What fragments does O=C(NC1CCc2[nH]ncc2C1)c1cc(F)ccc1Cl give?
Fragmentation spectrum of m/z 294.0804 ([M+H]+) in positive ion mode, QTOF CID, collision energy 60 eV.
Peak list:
94.0657:100 128.9905:91[C6H3ClF+] 121.0765:76[C7H9N2+] 77.0392:75 81.0453:49 80.0503:36 108.9846:26 93.0581:23 106.0527:19[C6H6N2+] 81.0580:16[C5H7N+] 104.0503:16
CCS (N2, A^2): 170.1
